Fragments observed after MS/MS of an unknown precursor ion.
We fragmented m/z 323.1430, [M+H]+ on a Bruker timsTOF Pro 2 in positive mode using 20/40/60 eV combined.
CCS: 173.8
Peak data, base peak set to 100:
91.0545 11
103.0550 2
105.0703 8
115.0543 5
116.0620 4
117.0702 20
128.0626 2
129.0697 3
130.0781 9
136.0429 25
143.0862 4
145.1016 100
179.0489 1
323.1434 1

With [M+H]+ as the ion type, we get M = 323.1430 - 1.0073 = 322.1357.
Formula: C16H22N2O3S, +1.9 ppm, RDBE 7 (one of 44 candidates at 10 ppm).
Proposed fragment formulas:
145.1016 C11H13+, loss of C5H10N2O3S
136.0429 C4H10NO2S+, loss of C12H13NO
130.0781 C10H10+, loss of C6H13N2O3S
117.0702 C9H9+, loss of C7H14N2O3S
91.0545 C7H7+, loss of C9H16N2O3S; benzyl/tropylium
Proposed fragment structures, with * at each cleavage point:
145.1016 *C1CCCCc2ccccc21
136.0429 *NC1CCS(=O)(=O)C1
130.0781 *CCCCc1ccccc1*
117.0702 *CCCc1ccccc1*
The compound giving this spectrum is 3-(1,1-dioxo-1lambda6-thiolan-3-yl)-1-{6,7,8,9-tetrahydro-5H-benzo[7]annulen-5-yl}urea, C16H22N2O3S, SMILES O=C(NC1CCS(=O)(=O)C1)NC1CCCCc2ccccc21.
Isomers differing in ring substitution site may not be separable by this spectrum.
